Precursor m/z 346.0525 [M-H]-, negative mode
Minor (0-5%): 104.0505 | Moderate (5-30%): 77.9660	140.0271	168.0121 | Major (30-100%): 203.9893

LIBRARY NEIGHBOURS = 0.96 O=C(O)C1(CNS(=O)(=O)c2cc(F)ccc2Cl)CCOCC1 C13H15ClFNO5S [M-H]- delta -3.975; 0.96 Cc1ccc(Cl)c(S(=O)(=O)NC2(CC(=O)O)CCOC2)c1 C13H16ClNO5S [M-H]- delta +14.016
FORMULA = C14H18ClNO5S
PRECURSOR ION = C14H17ClNO5S-
GROUPS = carboxylic acid, sulfonamide, benzene ring, aryl chloride
SMILES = Cc1ccc(S(=O)(=O)NC2(CC(=O)O)CCOCC2)c(Cl)c1
NAME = 2-[4-(2-chloro-4-methylbenzenesulfonamido)oxan-4-yl]acetic acid
INSTRUMENT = Bruker timsTOF Pro 2
COLLISION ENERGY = 40 eV
CCS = 172.8
